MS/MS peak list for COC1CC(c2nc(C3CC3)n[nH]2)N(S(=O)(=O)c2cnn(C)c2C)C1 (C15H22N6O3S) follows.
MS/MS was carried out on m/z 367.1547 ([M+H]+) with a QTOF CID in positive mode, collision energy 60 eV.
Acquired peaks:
mass;Intensity
78.0344;0.14
79.0423;0.09
81.0455;0.12
82.0407;0.07
93.0454;0.10
95.0610;0.28
97.0768;0.16
109.0768;0.12
110.0720;0.27
111.0560;0.21
119.0611;0.09
120.0566;0.09
133.0636;0.15
136.0878;0.26
143.0280;0.25
148.0876;0.09
158.0721;0.49
159.0231;1.00
160.0877;0.60
175.0992;0.41
